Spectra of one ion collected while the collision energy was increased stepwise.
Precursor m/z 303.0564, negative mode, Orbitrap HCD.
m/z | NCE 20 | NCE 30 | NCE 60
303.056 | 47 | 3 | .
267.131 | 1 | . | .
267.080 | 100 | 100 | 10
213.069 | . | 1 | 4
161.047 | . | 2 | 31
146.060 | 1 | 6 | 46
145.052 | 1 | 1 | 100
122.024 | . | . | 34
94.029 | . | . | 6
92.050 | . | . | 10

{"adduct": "[M-H]-", "fragments": "267.080 C12H15N2O3S-, 92.050 C6H6N-", "formula": "C12H17ClN2O3S", "smiles": "CC(C)NS(=O)(=O)c1ccc(NC(=O)C(C)Cl)cc1"}
